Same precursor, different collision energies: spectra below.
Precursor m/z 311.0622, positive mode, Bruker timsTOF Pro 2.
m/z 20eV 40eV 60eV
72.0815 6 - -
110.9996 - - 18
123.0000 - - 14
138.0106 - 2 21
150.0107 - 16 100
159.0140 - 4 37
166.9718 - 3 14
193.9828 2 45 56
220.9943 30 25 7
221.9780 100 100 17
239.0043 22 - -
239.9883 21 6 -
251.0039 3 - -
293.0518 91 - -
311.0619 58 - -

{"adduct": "[M+H]+", "fragments": "293.0518 C14H14ClN2OS+; 239.0043 C10H8ClN2OS+; 221.9780 C10H5ClNOS+; 220.9943 C10H6ClN2S+; 193.9828 C9H5ClNS+; 159.0140 C9H5NS+; 110.9996 C6H4Cl+", "formula": "C14H15ClN2O2S", "smiles": "CCC(CO)NC(=O)c1csc(-c2ccc(Cl)cc2)n1", "name": "2-(4-chlorophenyl)-N-(1-hydroxybutan-2-yl)-1,3-thiazole-4-carboxamide"}
